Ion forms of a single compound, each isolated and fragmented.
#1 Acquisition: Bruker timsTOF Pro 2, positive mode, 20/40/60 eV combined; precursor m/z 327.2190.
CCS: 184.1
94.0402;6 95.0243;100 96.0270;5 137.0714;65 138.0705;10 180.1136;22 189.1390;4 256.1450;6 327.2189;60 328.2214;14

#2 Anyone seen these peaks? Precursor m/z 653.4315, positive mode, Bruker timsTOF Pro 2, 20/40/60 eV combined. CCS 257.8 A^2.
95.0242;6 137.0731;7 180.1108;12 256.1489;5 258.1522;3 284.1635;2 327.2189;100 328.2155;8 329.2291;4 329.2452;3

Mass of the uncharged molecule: 326.2117 from 327.2190 as [M+H]+; 326.2121 from 653.4315 as [2M+H]+.
Q: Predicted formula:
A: C19H26N4O
Q: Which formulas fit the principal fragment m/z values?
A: from the [M+H]+ precursor, 256.1450 C15H18N3O+, 180.1136 C9H14N3O+, 137.0714 C7H9N2O+, 95.0243 C4H3N2O+, 94.0402 C4H4N3+
Q: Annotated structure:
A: CCC1CN(c2ccccc2)CCN1C(=O)c1ccn(C(C)C)n1
